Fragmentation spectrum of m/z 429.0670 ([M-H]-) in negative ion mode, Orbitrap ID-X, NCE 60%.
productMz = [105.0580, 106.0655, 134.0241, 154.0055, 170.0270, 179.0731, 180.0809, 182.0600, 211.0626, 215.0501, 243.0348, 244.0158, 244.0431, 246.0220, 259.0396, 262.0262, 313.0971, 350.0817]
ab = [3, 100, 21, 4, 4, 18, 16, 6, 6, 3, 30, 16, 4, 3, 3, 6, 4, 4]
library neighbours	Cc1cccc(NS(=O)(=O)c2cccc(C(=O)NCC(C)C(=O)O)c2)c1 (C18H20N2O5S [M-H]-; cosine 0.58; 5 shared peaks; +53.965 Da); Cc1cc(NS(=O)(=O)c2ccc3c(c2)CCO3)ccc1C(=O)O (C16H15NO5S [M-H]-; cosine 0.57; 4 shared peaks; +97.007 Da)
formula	C21H19ClN2O4S
fragments	244.0431 C13H10NO2S-; 244.0158 C13H7ClNO2-; 180.0809 C13H10N-; 134.0241 C7H4NO2-; 106.0655 C7H8N-
smiles	COc1ccc(NC(=O)c2ccc(Cl)c(S(=O)(=O)Nc3cccc(C)c3)c2)cc1
